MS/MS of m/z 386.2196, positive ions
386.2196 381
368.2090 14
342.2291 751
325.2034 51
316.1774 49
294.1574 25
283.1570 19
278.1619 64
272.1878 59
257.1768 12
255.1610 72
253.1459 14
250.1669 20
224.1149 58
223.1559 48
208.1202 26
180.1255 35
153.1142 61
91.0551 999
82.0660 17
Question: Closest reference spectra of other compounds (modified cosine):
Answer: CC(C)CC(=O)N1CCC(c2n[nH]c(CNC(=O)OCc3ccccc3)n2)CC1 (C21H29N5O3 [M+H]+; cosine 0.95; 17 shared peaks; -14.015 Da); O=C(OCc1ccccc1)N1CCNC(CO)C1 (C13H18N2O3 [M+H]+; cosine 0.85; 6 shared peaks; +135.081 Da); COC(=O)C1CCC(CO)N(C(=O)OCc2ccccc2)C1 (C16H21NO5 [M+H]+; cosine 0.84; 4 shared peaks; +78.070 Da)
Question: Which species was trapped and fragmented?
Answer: [M+H]+
Question: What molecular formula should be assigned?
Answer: C20H27N5O3
Question: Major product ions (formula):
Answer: 342.2291 C19H28N5O+, 316.1774 C16H22N5O2+, 278.1619 C13H20N5O2+, 272.1878 C15H22N5+, 255.1610 C15H19N4+, 224.1149 C9H14N5O2+, 153.1142 C7H13N4+, 91.0551 C7H7+
Question: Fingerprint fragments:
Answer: 91.0551 = benzyl/tropylium
Question: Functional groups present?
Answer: amide; carbamate; benzene ring; piperidine
Question: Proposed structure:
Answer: CCCC(=O)N1CCC(c2n[nH]c(CNC(=O)OCc3ccccc3)n2)CC1
Question: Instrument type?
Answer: Bruker timsTOF Pro 2
Question: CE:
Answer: stepped 20/40/60 eV
Question: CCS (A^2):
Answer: 187.8
